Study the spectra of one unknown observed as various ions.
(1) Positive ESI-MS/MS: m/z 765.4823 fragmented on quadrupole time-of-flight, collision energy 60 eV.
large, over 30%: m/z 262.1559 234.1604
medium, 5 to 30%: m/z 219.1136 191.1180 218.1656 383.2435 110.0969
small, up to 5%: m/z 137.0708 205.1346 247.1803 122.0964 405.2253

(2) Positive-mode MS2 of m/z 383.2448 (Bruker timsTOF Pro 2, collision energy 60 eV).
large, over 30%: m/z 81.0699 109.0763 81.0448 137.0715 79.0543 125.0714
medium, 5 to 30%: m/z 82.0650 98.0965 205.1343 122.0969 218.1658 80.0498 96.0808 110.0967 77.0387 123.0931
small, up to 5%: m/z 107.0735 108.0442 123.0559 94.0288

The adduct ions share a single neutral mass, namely 382.2375 from 765.4823 as [2M+H]+; 382.2375 from 383.2448 as [M+H]+.
MolecularFormula:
C22H30N4O2
Which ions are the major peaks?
from the [M+H]+ precursor, 137.0715 C7H9N2O+, 109.0763 C6H9N2+, 81.0699 C6H9+, 81.0448 C4H5N2+, 79.0543 C6H7+
Which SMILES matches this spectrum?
Cc1ccc(NC(=O)C2(CNC(=O)C3(C#N)CCCNC3)CCCC2)cc1C
